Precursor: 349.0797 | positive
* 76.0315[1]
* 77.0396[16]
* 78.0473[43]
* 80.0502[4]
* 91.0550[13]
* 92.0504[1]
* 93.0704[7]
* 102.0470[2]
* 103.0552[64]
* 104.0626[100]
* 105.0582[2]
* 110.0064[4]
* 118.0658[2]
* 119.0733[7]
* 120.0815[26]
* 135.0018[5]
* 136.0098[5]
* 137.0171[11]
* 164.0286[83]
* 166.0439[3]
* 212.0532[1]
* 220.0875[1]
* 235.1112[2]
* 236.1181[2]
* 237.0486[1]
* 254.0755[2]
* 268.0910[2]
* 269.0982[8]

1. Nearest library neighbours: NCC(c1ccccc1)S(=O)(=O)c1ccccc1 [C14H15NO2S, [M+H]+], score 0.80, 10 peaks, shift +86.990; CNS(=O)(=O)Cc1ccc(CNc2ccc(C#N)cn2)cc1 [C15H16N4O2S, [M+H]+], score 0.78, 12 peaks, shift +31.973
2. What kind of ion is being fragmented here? [M+H]+
3. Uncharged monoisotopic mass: 348.0715
4. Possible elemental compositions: C15H16N4O2S2 (+2.7 ppm), C12H20ClF2O5P (+5.5 ppm), C10H16F4N4OS2 (+6.5 ppm); 119 CHNOPSFCl formulas within 10 ppm
5. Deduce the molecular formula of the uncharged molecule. C15H16N4O2S2
6. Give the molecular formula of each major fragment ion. 164.0286 C7H6N3S+, 104.0626 C8H8+, 103.0552 C8H7+
7. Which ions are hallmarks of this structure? 91.0550 = benzyl/tropylium; 77.0396 = phenyl
8. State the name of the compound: (3-{[methyl({thieno[3,2-d]pyrimidin-4-yl})amino]methyl}phenyl)methanesulfonamide
9. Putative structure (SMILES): CN(Cc1cccc(CS(N)(=O)=O)c1)c1ncnc2ccsc12
10. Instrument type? Bruker timsTOF Pro 2
11. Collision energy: 60 eV
12. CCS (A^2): 169.8
